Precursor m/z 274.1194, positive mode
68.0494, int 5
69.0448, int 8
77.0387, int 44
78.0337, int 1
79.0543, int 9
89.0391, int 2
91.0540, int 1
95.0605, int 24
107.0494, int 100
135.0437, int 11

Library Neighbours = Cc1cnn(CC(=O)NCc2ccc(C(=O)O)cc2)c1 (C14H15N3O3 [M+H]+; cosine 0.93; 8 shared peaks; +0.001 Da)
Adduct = [M+H]+
Formula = C14H15N3O3
Precursor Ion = C14H16N3O3+
Fragments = 107.0494 C7H7O+, 95.0605 C5H7N2+, 77.0387 C6H5+
Rdbe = 9
Smiles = CC(C(=O)NCc1ccc(C(=O)O)cc1)n1cccn1
Instrument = Bruker timsTOF Pro 2
Collision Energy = 60 eV
Ccs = 168.1
